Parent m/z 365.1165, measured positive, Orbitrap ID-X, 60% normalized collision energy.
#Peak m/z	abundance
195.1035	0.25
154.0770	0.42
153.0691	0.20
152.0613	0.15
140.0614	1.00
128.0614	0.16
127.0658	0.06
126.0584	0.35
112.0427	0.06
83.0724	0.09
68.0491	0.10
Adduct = [M+H]+
Neutral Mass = 364.1102
Formula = C17H18ClFN4O2
Smiles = Cc1ncnc(N2CCN(C(=O)COc3cccc(Cl)c3)CC2)c1F
